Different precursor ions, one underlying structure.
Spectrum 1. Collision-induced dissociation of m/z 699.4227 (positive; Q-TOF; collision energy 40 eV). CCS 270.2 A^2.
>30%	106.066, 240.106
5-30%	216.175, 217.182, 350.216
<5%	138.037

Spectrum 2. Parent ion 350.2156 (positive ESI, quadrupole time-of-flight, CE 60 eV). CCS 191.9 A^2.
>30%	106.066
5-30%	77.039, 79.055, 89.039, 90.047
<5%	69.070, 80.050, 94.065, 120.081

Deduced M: 349.2077 from 699.4227 as [2M+H]+; 349.2083 from 350.2156 as [M+H]+.
{"formula": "C20H31NO2S", "fragments": "from the [2M+H]+ precursor, 350.216 C20H32NO2S+; 240.106 C12H18NO2S+; 216.175 C15H22N+; 106.066 C7H8N+", "smiles": "O=S(Cc1cccc(NC2CCCCCCC2)c1)C1CCOCC1"}
